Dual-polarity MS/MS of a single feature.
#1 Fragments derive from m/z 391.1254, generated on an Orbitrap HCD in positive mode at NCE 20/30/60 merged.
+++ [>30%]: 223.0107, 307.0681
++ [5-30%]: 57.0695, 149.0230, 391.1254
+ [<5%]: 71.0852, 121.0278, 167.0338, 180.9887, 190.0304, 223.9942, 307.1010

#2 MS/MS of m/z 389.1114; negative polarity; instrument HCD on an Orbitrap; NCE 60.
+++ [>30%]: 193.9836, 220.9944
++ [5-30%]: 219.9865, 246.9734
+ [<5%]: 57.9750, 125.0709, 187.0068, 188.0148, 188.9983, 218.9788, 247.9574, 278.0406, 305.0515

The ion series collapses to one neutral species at 390.1181 from 391.1254 as [M+H]+; 390.1187 from 389.1114 as [M-H]-.
Formula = C18H22N4O2S2
Fragments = from the [M+H]+ precursor, 307.0681 C13H15N4OS2+, 223.0107 C8H7N4S2+, 57.0695 C4H9+
Smiles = n1c(NC(=O)CC(C)C)sc2cc3nc(NC(=O)CC(C)C)sc3cc12
